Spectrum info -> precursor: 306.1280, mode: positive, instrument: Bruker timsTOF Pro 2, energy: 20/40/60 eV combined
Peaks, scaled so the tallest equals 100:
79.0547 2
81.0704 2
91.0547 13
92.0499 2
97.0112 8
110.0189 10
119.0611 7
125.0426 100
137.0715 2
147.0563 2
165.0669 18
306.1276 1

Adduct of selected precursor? [M+H]+
Calculated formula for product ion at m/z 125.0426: C7H9S+
Which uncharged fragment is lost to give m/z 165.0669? C7H11NS
Which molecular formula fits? C15H19N3O2S
Degrees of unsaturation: 8
In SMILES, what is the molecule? CCc1ccc(CNC(=O)c2c[nH]nc2C2CCOC2)s1
Exam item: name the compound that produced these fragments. N-[(5-ethylthiophen-2-yl)methyl]-3-(oxolan-3-yl)-1H-pyrazole-4-carboxamide
